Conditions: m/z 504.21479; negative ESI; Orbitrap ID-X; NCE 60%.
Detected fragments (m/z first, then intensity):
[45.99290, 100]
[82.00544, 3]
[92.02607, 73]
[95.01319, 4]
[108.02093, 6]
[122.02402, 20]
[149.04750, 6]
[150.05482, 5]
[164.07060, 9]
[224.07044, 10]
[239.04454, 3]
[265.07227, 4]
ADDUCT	[M-H]-
FORMULA	C28H31N3O6
GROUPS	ester; methoxy; tertiary amine; nitro; benzene ring; piperidine
NAME	Benidipine
SMILES	COC(=O)C1=C(C)NC(C)=C(C(=O)OC2CCCN(Cc3ccccc3)C2)C1c1cccc([N+](=O)[O-])c1
